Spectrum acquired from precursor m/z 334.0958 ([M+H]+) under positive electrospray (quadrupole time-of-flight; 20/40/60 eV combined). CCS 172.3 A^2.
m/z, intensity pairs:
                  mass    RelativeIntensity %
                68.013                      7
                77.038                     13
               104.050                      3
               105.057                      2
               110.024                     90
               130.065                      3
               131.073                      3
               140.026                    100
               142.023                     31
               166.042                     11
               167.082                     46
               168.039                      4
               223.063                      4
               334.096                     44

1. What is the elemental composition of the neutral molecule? C16H16ClN3O3
2. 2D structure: Cc1ocnc1C(=O)N(C)C1CCN(c2ccccc2Cl)C1=O
3. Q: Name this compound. N-[1-(2-chlorophenyl)-2-oxopyrrolidin-3-yl]-N,5-dimethyl-1,3-oxazole-4-carboxamide
